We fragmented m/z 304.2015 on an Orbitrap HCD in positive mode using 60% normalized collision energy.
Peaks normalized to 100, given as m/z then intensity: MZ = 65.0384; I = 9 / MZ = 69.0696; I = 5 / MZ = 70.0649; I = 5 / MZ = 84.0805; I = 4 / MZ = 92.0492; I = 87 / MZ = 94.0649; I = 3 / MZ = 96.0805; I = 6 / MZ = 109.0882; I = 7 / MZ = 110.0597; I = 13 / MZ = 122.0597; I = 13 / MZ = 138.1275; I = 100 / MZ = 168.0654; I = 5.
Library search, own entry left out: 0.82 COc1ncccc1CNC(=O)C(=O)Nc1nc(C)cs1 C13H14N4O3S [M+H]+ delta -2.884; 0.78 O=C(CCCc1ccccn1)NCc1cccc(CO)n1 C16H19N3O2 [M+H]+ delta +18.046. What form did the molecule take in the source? [M+H]+. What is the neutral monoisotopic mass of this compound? 303.1947. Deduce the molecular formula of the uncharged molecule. C17H25N3O2. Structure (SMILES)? C1CN(C2CC2)CCC1CNC(=O)c1ncc(C)cc1OC.
